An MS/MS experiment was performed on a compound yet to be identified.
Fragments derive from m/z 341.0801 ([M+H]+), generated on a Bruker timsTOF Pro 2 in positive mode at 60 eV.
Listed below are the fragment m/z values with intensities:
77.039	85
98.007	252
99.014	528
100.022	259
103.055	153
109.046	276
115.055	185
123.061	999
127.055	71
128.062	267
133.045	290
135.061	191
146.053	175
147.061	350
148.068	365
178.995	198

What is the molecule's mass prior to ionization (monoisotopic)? 340.0715
Which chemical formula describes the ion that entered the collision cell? C15H18FN2O2S2+
Q: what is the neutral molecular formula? C15H17FN2O2S2
Structure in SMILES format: Cc1ncc(S(=O)(=O)N2CCCC2c2ccc(F)cc2C)s1
